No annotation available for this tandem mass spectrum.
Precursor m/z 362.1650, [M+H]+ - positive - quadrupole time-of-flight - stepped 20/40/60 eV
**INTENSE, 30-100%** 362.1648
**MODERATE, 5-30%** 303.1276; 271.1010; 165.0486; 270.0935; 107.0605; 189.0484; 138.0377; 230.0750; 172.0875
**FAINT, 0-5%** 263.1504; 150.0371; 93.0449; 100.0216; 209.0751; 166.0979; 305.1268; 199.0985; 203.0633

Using [M+H]+, the arithmetic 362.1650 - 1.0073 gives 361.1577 Da for M.
The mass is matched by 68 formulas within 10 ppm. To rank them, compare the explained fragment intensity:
C17H23N5O2S +1.3 ppm, 98%
C14H21F2N5O4 +4.3 ppm, 90%
C15H25FN3O4P +2.9 ppm, 85%
Best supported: C17H23N5O2S, mass error +1.3 ppm, RDBE 9.
Given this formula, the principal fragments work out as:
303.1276 C15H19N4OS+, loss of C2H5NO
271.1010 C14H15N4S+, loss of C3H9NO2
263.1504 C13H19N4O2+, loss of C4H5NS
189.0484 C10H9N2S+, loss of C7H15N3O2
172.0875 C10H10N3+, loss of C7H14N2O2S
165.0486 C8H9N2S+, loss of C9H15N3O2
150.0371 C8H8NS+, loss of C9H16N4O2
138.0377 C7H8NS+, loss of C10H16N4O2
107.0605 C6H7N2+, loss of C11H17N3O2S
Fragment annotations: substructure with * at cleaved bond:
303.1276 *C1(c2nc(C)cs2)CCN(c2cc(C)nc(COC)n2)C1
271.1010 *Cc1nc(C)cc(N2CCC(*)(c3nc(C)cs3)C2)n1
263.1504 *C1(NC(C)=O)CCN(c2cc(C)nc(COC)n2)C1
165.0486 *N1CCC(*)(c2nc(C)cs2)C1
Compound: N-{1-[2-(methoxymethyl)-6-methylpyrimidin-4-yl]-3-(4-methyl-1,3-thiazol-2-yl)pyrrolidin-3-yl}acetamide. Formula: C17H23N5O2S. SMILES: COCc1nc(C)cc(N2CCC(NC(C)=O)(c3nc(C)cs3)C2)n1.
